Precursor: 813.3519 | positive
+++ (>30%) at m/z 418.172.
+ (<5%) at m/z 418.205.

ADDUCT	[2M+Na]+
NEUTRAL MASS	395.1821
FORMULA	C20H24F3N3O2
INSTRUMENT	Bruker timsTOF Pro 2
COLLISION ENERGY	20/40/60 eV combined
CCS	271.6
